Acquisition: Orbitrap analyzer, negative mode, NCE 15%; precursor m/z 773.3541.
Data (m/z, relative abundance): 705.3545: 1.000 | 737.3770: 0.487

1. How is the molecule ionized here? [M+Cl]-
2. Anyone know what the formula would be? C40H50N8O6
3. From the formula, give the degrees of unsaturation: 20
4. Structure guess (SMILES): COC(=O)NC(C(=O)N1CCCC1c1ncc(-c2ccc(-c3ccc(-c4cnc(C5CCCN5C(=O)C(NC(=O)OC)C(C)C)[nH]4)cc3)cc2)[nH]1)C(C)C
5. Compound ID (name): Daclatasvir
